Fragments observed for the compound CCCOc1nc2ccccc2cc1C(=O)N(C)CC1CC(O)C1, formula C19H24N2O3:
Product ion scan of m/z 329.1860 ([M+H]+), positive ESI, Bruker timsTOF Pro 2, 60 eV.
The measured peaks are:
major (30-100%) at m/z 116.0503, 128.0505, 172.0403.
moderate (5-30%) at m/z 89.0397, 101.0397, 144.0455, 174.0560.
minor (0-5%) at m/z 130.0661, 158.0607.
